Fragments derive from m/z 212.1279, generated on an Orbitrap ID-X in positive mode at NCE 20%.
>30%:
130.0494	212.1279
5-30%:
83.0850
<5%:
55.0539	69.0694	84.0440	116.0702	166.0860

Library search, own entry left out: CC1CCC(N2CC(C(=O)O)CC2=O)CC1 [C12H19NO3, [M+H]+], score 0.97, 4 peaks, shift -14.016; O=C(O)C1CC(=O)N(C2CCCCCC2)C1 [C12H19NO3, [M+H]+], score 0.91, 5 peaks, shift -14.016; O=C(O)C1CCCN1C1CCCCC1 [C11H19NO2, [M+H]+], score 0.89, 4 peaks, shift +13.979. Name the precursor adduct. [M+H]+. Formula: C11H17NO3. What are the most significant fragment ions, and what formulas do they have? 130.0494 C5H8NO3+, 116.0702 C5H10NO2+, 84.0440 C4H6NO+, 83.0850 C6H11+. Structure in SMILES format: O=C(O)C1CC(=O)N(C2CCCCC2)C1.
